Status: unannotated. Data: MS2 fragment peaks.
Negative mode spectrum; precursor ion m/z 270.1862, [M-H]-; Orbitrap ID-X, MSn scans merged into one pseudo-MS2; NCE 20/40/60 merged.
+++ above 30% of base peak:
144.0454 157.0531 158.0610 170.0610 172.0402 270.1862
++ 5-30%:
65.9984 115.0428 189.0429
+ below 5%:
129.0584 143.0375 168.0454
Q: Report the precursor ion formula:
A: C18H24NO-
Q: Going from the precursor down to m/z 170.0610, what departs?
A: C7H16
Q: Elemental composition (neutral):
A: C18H25NO
Q: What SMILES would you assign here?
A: CCCCCCCCCc1cc(=O)c2ccccc2[nH]1
Q: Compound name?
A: 2-Nonylquinolin-4(1h)-One
